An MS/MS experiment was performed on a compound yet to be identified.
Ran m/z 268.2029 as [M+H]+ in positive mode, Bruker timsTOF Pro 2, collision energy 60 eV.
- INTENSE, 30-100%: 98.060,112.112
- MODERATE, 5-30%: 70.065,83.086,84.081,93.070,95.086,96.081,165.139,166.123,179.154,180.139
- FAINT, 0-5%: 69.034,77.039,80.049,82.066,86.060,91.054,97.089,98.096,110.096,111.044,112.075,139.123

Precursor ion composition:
C14H26N3O2+
Fragmentation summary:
112.112 C7H14N+; 98.060 C5H8NO+; 70.065 C4H8N+
Product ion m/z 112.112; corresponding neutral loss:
C7H12N2O2
Which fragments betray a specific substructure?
84.081 = tetrahydropyridinium (piperidine type), 70.065 = pyrrolinium (proline/pyrrolidine immonium)
Which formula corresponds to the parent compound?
C14H25N3O2
What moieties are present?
amide; primary amine; piperidine; pyrrolidine
What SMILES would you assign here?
CC(=O)N1CCC(C(=O)N2CCCC(C)C2CN)C1
Can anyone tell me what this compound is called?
1-{3-[2-(aminomethyl)-3-methylpiperidine-1-carbonyl]pyrrolidin-1-yl}ethan-1-one
